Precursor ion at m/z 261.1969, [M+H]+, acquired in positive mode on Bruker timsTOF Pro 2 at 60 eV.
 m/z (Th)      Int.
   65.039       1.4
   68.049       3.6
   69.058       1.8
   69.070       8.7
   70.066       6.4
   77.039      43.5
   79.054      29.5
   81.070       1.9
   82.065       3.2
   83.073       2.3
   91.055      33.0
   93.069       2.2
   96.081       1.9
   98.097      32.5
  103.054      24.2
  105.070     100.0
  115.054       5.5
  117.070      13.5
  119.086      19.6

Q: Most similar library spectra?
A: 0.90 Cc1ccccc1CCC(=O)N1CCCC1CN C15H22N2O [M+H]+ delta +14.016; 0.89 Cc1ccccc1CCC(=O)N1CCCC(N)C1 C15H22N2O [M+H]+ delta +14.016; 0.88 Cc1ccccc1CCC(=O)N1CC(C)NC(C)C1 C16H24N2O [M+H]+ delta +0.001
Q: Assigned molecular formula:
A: C16H24N2O
Q: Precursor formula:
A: C16H25N2O+
Q: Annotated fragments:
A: 119.086 C9H11+, 117.070 C9H9+, 105.070 C8H9+, 103.054 C8H7+, 98.097 C6H12N+, 91.055 C7H7+, 79.054 C6H7+, 77.039 C6H5+
Q: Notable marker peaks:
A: 91.055 = benzyl/tropylium, 77.039 = phenyl
Q: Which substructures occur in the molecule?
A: amide, secondary amine, benzene ring, piperidine
Q: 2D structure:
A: Cc1ccccc1CCC(=O)NC1CNCCC1C
